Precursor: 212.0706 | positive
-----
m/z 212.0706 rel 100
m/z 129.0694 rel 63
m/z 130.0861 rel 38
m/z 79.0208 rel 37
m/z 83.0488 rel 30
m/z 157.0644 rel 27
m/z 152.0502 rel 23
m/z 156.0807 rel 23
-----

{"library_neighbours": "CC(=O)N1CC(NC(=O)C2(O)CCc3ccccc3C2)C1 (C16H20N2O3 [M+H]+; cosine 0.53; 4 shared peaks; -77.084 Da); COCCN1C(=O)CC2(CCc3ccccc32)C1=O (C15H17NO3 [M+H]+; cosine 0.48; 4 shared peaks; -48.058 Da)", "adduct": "[M+H-H2O]+", "neutral_mass": "229.0739", "candidate_formulas": "C13H11NO3 (0.0 ppm), C8H12ClN5O (+3.7 ppm), C7H17Cl2N3O (-4.3 ppm); 9 CHNOPSFCl formulas within 5 ppm", "formula": "C13H11NO3", "smiles": "Cc1[nH]c(=O)c(C(=O)O)cc1-c1ccccc1", "instrument": "Orbitrap ID-X", "collision_energy": "NCE 20%"}
